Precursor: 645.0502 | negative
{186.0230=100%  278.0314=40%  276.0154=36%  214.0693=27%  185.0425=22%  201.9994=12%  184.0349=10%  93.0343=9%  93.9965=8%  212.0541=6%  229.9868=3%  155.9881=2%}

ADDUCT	[2M-H]-
FORMULA	C14H13NO4S2
FRAGMENTS	278.0314 C13H12NO2S2-; 184.0349 C12H8S-; 93.0343 C6H5O-
SMILES	CNS(=O)(=O)c1ccc(Sc2ccccc2C(=O)O)cc1
INSTRUMENT	Bruker timsTOF Pro 2
COLLISION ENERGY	60 eV
CCS	229.0
